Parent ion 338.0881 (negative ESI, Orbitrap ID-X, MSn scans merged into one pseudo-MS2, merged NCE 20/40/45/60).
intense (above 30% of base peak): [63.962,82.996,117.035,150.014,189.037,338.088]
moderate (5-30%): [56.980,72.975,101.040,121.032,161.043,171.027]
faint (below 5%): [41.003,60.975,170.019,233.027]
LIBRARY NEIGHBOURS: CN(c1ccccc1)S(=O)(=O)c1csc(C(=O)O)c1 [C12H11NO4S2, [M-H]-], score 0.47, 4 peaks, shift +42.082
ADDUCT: [M-H]-
NEUTRAL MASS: 339.0963
CANDIDATE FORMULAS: C11H22ClN5OS2 (-0.2 ppm), C16H21NO3S2 (-2.7 ppm), C14H12F3N5O2 (+3.1 ppm); 35 CHNOPSFCl formulas within 5 ppm
FORMULA: C16H21NO3S2
FRAGMENTS: 189.037 C11H9OS-; 171.027 C11H7S-; 82.996 C4H3S-; 63.962 O2S-; 56.980 C2HS-
SMILES: CC(C)CS(=O)(=O)NCc1ccc(C(O)c2ccccc2)s1
